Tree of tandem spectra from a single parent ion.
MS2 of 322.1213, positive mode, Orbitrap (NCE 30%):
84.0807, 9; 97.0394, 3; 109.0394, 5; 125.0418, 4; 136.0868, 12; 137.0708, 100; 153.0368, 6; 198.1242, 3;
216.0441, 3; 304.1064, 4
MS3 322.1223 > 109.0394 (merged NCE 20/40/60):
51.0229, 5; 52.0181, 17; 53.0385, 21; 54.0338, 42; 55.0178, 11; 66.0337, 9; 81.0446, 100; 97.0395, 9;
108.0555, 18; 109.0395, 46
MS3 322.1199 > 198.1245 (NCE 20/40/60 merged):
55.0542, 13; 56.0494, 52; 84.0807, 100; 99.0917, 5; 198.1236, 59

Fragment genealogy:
C15H20N3O3S+ -(C10H15NO2S)-> C5H5N2O+
{"adduct": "[M+H]+", "formula": "C15H19N3O3S", "smiles": "Cc1ccc(S(=O)(=O)NCCCn2ncccc2=O)c(C)c1"}
